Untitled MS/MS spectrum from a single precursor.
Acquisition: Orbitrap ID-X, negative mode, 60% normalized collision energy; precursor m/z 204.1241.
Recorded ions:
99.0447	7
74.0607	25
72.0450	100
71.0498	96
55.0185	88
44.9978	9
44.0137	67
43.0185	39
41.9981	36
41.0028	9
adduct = [M-H]-
formula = C9H19NO4
smiles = CC(C)(CO)C(O)C(=O)NCCCO
